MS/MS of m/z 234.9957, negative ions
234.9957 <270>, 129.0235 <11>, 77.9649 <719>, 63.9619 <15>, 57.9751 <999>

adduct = [M-H]-
neutral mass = 236.0038
formula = C5H8N4O3S2
fragments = 77.9649 NO2S-
groups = sulfonamide
smiles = CC(=O)N=c1sc(S(N)(=O)=O)nn1C
name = methazolamide
instrument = Orbitrap ID-X
collision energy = stepped or merged NCE 20/30/60
